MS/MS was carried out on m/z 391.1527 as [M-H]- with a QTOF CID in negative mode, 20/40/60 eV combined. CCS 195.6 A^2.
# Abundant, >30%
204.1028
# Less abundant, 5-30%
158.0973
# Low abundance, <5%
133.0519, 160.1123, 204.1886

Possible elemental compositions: C20H20N6O3 (+0.7 ppm), C12H30ClFN6OS2 (+1.2 ppm), C15H21ClN10O (+2.9 ppm), C19H25ClN4O3 (-3.9 ppm); 130 CHNOPSFCl formulas within 10 ppm. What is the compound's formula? C20H20N6O3. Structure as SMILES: O=C(O)c1ccccc1C1CCN(C(=O)Nc2cccnc2-n2cncn2)CC1. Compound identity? 2-(1-{[2-(1H-1,2,4-triazol-1-yl)pyridin-3-yl]carbamoyl}piperidin-4-yl)benzoic acid.
